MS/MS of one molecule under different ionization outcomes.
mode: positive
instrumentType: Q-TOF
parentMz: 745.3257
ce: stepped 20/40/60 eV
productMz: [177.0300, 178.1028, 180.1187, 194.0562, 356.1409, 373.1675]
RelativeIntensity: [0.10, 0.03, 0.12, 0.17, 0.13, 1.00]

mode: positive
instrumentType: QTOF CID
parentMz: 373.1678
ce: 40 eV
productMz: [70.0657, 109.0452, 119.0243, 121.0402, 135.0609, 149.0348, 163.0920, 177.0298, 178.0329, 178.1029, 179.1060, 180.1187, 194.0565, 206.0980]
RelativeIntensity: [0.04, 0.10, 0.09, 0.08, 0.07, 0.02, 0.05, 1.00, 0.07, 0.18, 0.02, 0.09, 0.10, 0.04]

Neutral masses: 372.1592 from 745.3257 as [2M+H]+, 372.1605 from 373.1678 as [M+H]+.
Write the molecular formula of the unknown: C19H21FN4O3. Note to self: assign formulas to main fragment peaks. from the [2M+H]+ precursor, 373.1675 C19H22FN4O3+; 356.1409 C19H19FN3O3+; 194.0562 C8H8N3O3+; 180.1187 C11H15FN+; 177.0300 C8H5N2O3+. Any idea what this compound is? 5-({2-[(3-fluorophenyl)methyl]pyrrolidine-1-carbonyl}amino)-2-methoxypyridine-3-carboxamide. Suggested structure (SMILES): N1(C(=O)Nc2cnc(OC)c(C(N)=O)c2)CCCC1Cc1cccc(F)c1.
